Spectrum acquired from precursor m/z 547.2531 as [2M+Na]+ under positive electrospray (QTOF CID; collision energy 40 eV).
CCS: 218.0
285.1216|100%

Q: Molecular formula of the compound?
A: C14H18N2O3
Q: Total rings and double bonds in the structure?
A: 7
